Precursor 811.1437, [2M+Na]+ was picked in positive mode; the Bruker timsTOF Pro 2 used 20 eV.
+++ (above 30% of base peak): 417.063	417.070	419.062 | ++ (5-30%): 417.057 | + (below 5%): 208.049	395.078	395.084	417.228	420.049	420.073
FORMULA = C18H19ClN2O4S
